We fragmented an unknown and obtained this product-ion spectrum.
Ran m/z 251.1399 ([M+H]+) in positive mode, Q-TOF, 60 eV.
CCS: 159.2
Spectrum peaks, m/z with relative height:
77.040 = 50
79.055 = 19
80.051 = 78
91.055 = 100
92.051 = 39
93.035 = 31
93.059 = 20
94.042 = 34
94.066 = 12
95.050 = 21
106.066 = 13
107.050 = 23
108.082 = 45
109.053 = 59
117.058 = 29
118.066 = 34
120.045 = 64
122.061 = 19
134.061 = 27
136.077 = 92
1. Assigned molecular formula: C13H18N2O3
2. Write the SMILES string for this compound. CCOC(=O)N1CCN(c2ccccc2O)CC1
